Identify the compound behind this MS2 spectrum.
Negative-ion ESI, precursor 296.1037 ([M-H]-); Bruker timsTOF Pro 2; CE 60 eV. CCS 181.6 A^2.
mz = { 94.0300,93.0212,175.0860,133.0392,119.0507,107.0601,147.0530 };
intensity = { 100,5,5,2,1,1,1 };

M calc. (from [M-H]-): 296.1037 + 1.0073 = 297.1110 Da
10 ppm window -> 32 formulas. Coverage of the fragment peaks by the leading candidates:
C16H15N3O3 -1.2 ppm, 99%
C10H16N7O2P +2.2 ppm, 100%
C9H12FN9O2 +4.0 ppm, 100%
Both C16H15N3O3 and C10H16N7O2P account for the product ions equally. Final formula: C16H15N3O3 (-1.2 ppm, RDBE 11).
Fragment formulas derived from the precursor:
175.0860 C10H11N2O-, loss of C6H3NO2
94.0300 C5H4NO-, loss of C11H10N2O2
93.0212 C5H3NO-, loss of C11H11N2O2
Which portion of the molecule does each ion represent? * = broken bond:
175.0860 *Nc1ccc(N2CCCC2=O)cc1
94.0300 *c1ccc(O)nc1
93.0212 *c1ccc(O)nc1
Spectrum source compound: O=C(Nc1ccc(N2CCCC2=O)cc1)c1ccc(O)nc1, C16H15N3O3.
